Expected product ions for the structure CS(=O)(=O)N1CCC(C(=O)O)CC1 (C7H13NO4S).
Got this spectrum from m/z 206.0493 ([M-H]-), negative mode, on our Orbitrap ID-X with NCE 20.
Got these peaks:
strong (>30%): 128.0711 [C6H10NO2-] 162.0586 [C6H12NO2S-] 206.0483 [C7H12NO4S-]
medium (5-30%): 78.9854 [CH3O2S-] 93.9962 [CH4NO2S-]
